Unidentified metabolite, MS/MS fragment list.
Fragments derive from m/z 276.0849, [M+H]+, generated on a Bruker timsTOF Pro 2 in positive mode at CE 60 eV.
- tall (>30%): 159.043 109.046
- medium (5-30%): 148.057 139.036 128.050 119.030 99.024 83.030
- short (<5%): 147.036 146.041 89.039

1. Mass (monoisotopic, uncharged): 275.0769
2. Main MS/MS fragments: 159.043 C8H6F3+
3. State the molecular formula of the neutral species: C12H12F3NO3
4. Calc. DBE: 6
5. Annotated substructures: ester; amide; methoxy; benzene ring; trifluoromethyl
6. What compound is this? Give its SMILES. COC(=O)CNC(=O)Cc1ccccc1C(F)(F)F
